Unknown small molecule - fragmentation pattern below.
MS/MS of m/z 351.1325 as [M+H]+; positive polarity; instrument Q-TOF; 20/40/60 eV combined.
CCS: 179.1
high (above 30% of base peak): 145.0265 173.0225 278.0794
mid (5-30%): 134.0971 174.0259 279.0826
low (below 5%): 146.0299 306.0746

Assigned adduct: [M+H]+. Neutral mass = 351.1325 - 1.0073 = 350.1252 Da.
formula_candidates=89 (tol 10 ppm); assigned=C18H17F3N2O2; error=+2.9 ppm; rdbe=10
Main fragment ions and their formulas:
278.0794 C15H11F3NO+, loss of C3H7NO
173.0225 C8H4F3O+, loss of C10H14N2O
145.0265 C7H4F3+, loss of C11H14N2O2
Likely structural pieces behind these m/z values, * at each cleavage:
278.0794 *C(NC(=O)c1ccc(C(F)(F)F)cc1)c1ccccc1
173.0225 *C(=O)c1ccc(C(F)(F)F)cc1
145.0265 *c1ccc(C(F)(F)F)cc1
Matched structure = N,N-dimethyl-2-phenyl-2-{[4-(trifluoromethyl)phenyl]formamido}acetamide, C18H17F3N2O2, CN(C)C(=O)C(NC(=O)c1ccc(C(F)(F)F)cc1)c1ccccc1
